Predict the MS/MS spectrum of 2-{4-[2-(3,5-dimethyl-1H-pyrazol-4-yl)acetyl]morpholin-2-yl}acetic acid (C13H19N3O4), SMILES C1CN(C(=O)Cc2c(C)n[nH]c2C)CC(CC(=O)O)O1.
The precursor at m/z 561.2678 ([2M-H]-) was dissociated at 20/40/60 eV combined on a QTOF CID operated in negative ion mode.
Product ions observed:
- major: 280.131 [C13H18N3O4-]
- moderate: 144.067 [C6H10NO3-]	153.068
- minor: 135.056 [C7H7N2O-]
CCS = 227.6
